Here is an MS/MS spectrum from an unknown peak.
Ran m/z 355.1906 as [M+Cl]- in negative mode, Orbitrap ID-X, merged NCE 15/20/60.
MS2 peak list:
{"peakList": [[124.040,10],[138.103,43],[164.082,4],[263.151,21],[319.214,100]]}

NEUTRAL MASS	320.2212
PRECURSOR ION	C17H28ClN4O2-
FRAGMENTS	319.214 C17H27N4O2-, 263.151 C13H19N4O2-, 138.103 C7H12N3-
NEUTRAL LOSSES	ClH (hydrogen chloride) to 319.214
FORMULA	C17H28N4O2
RDBE	6
GROUPS	amide, lactam, pyrazole
SMILES	N(C(=O)C1CC(=O)N(C)C1)c1cc(C(C)(C)C)nn1C(C)(C)C
